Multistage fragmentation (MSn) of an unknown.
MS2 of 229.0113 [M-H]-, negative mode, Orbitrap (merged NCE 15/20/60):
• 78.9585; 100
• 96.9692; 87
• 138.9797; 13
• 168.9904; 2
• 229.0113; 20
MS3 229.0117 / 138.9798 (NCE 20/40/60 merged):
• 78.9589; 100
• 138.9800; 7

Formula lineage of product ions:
C5H10O8P-, minus C3H6O3 gives C2H4O5P-
formula: C5H11O8P
class: Organooxygen compounds / Carbohydrates and carbohydrate conjugates
np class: Carbohydrates > Saccharides > Monosaccharides
name: ribose-5-phosphate
smiles: O=CC(O)C(O)C(O)COP(=O)(O)O
